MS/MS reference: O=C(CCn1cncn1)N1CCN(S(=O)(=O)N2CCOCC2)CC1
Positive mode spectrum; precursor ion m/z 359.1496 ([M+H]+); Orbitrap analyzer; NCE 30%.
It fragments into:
m/e, rel. int.
55.0179, 7
114.0550, 4
124.0506, 36
236.1065, 4
290.1171, 100
359.1494, 24
